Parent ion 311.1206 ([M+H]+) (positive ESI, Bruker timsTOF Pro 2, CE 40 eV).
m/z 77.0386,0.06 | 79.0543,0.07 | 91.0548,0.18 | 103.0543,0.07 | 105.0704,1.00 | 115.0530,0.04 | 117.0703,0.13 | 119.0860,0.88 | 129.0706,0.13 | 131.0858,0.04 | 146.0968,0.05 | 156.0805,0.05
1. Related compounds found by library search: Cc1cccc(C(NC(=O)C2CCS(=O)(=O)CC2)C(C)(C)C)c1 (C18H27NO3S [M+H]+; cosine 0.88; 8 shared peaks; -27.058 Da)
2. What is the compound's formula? C15H16F2N2O3
3. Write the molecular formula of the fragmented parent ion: C15H17F2N2O3+
4. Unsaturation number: 8
5. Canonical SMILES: C(CC(=O)Nc1c(OC(F)F)noc1C)c1cccc(C)c1
